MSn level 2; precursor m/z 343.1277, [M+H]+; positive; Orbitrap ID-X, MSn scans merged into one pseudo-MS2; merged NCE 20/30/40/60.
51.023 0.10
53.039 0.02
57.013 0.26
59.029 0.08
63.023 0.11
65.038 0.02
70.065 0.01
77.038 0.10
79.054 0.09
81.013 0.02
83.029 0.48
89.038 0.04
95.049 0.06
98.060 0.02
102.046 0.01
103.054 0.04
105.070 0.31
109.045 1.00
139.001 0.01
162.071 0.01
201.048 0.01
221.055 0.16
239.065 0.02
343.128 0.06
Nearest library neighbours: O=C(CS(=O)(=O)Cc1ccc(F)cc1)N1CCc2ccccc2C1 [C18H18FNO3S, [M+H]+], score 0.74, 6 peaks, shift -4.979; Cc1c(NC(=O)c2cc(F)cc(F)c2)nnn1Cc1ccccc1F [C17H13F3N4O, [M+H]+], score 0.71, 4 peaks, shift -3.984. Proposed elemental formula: C19H19FN2OS. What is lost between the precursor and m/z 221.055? C8H10O. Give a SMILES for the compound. Cc1ccc(Cn2c(CO)cnc2SCc2ccccc2F)cc1.
